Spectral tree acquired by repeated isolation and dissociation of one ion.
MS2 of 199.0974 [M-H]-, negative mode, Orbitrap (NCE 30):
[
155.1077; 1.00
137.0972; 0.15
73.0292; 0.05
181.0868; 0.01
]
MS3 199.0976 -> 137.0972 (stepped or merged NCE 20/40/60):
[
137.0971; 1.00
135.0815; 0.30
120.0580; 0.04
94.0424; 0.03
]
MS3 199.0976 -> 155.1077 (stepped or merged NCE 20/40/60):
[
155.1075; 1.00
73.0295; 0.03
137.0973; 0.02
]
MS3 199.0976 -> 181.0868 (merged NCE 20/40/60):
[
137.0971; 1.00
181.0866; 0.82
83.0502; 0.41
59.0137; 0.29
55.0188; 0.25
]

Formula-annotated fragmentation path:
C10H15O4- -(CH2O3)-> C9H13O-
C10H15O4- -(CO2)-> C9H15O2-
C10H15O4- -(H2O)-> C10H13O3-
Formula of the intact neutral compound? C10H16O4
Candidate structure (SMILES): C(=O)(O)C(C)CC=CCC(C)C(=O)O
